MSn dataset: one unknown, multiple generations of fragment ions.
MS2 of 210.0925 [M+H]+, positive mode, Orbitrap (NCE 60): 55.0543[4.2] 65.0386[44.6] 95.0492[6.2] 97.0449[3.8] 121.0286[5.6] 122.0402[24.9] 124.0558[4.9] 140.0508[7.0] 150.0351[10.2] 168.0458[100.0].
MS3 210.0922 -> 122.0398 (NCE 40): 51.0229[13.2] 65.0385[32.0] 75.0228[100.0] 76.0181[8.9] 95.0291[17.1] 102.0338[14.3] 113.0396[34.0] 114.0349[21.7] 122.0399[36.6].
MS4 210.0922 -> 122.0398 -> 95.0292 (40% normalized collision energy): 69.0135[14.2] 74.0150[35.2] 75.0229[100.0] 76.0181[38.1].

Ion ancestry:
C11H13FNO2+ -(C4H8O2)-> C7H5FN+ -(CHN)-> C6H4F+
Molecular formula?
C11H12FNO2
Proposed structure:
C1CCCN1c1cc(C(=O)O)ccc1F
Give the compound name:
4-fluoro-3-(pyrrolidin-1-yl)benzoic acid
